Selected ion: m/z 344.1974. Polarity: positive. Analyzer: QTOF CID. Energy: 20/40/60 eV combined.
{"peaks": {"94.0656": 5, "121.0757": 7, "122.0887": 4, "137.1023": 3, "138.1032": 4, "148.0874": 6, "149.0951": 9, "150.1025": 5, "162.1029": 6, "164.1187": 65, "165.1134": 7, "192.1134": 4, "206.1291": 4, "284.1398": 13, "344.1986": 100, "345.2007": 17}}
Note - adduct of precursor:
[M+H]+
Formula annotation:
C19H25N3O3
Write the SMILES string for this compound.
n1c(CC)cc(C)nc1N1CCOC(c2ccc(OC)c(OC)c2)C1
